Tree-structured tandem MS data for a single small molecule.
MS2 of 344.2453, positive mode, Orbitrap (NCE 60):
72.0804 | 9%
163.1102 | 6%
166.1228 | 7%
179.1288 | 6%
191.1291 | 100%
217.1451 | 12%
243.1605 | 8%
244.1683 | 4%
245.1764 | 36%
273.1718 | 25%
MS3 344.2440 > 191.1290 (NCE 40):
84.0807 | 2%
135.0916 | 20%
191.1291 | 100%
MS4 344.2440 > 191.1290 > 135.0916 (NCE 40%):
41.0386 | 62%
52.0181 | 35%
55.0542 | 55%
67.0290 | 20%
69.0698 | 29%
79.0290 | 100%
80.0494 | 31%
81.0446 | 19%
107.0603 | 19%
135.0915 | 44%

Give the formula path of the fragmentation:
C19H30N5O+ -(C9H15NO)-> C10H15N4+ -(C2H4N2)-> C8H11N2+
Question: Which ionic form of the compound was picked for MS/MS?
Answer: [M+H]+
Question: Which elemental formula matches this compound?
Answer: C19H29N5O
Question: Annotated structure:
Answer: O=C(C1CCN(c2cc(N3CCCCC3)ncn2)CC1)N1CCCC1
